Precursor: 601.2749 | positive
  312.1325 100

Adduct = [2M+Na]+
Formula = C15H19N3O3
Instrument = Bruker timsTOF Pro 2
Collision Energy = 20/40/60 eV combined
Ccs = 246.3
